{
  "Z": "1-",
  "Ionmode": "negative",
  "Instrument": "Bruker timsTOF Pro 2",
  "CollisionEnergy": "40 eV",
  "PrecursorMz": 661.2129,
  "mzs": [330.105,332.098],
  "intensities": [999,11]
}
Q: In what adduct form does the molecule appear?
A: [2M-H]-
Q: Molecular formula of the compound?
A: C15H17N5O2S
